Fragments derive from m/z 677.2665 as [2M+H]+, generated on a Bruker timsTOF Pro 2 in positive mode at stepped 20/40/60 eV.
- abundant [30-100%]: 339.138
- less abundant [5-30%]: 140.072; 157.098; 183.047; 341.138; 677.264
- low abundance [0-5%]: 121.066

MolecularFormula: C16H22N2O4S. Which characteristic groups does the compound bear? amide; lactam; sulfone; benzene ring. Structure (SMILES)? O=C(NC(C)c1ccc(S(C)(=O)=O)cc1)C1CCN(C)C(=O)C1. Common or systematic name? N-[1-(4-methanesulfonylphenyl)ethyl]-1-methyl-2-oxopiperidine-4-carboxamide.
